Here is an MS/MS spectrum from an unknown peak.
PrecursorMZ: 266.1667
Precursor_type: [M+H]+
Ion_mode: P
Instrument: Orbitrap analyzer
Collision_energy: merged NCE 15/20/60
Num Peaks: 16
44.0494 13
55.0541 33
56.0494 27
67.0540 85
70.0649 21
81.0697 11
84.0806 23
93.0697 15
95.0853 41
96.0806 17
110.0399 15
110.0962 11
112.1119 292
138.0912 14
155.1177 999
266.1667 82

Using [M+H]+, the arithmetic 266.1667 - 1.0073 gives 265.1594 Da for M.
Taking C14H20FN3O from the 4 candidates at 5 ppm (+1.4 ppm error, RDBE 6).
Explained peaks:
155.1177 C8H15N2O+, loss of C6H6FN
112.1119 C7H14N+, loss of C7H7FN2O
95.0853 C7H11+, loss of C7H10FN3O
67.0540 C5H7+, loss of C9H14FN3O
55.0541 C4H7+, loss of C10H14FN3O
Substructure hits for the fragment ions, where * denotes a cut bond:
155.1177 *C(=O)N1CCC(CCN)CC1
Structure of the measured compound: 4-(2-aminoethyl)-N-(3-fluorophenyl)piperidine-1-carboxamide, C14H20FN3O, C1CN(C(=O)Nc2cccc(F)c2)CCC1CCN.
